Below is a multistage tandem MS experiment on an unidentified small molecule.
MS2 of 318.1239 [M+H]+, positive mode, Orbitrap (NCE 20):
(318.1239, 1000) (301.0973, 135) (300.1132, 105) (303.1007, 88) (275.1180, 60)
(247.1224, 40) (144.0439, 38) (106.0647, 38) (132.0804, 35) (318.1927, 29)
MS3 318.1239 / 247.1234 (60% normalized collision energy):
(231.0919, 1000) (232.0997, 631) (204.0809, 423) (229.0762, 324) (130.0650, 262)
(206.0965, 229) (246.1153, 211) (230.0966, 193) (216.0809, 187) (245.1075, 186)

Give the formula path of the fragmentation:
C19H16N3O2+, minus C2HNO2 gives C17H15N2+
- What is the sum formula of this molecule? C19H15N3O2
- What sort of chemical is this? Organoheterocyclic compounds > Indoles and derivatives > N-alkylindoles
- Which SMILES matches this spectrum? Cn1cc(C2=C(c3cccc(N)c3)C(=O)NC2=O)c2ccccc21
- Proposed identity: CP21R7
